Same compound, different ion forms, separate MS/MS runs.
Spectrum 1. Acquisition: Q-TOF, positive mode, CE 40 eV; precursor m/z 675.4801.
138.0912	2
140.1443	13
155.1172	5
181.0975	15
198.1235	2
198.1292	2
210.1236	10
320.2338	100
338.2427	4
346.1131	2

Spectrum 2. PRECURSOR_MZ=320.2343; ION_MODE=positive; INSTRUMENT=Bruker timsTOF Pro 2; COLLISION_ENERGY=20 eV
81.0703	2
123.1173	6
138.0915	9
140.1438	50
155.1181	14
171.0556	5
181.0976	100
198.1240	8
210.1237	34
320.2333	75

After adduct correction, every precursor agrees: 337.2364 from 675.4801 as [2M+H]+; 337.2376 from 320.2343 as [M+H-H2O]+.
Q: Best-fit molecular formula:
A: C18H31N3O3
Q: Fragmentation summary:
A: from the [2M+H]+ precursor, 320.2338 C18H30N3O2+, 210.1236 C10H16N3O2+, 181.0975 C9H13N2O2+, 155.1172 C8H15N2O+, 140.1443 C9H18N+
Q: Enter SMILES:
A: Cc1noc(C)c1C(C)CNC(=O)NCC(C)(O)C1CCCCC1
